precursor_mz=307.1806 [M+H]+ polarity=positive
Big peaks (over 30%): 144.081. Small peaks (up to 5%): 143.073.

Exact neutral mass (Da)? 306.1732. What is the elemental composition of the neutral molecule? C20H22N2O. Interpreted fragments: 144.081 C10H10N+; 143.073 C10H9N+. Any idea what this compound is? N-[(2-methyl-1H-indol-5-yl)methyl]-4-phenylbutanamide. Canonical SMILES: Cc1cc2cc(CNC(=O)CCCc3ccccc3)ccc2[nH]1. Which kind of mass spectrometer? Orbitrap ID-X. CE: stepped or merged NCE 15/20/60.
